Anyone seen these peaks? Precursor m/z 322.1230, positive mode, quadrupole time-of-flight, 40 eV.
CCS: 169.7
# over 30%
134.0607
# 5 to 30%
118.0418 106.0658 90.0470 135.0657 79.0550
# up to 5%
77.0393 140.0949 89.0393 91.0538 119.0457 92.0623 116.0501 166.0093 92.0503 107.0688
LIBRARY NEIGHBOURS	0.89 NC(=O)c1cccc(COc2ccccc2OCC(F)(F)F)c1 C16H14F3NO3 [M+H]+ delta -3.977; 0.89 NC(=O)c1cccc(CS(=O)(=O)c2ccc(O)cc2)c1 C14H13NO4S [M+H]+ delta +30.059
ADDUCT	[M+H]+
FORMULA	C15H19N3O3S
FRAGMENTS	134.0607 C8H8NO+; 106.0658 C7H8N+; 90.0470 C7H6+
DIAGNOSTIC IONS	77.0393 = phenyl
GROUPS	amide, benzene ring
SMILES	CC(C)(C)c1noc(CS(=O)Cc2cccc(C(N)=O)c2)n1
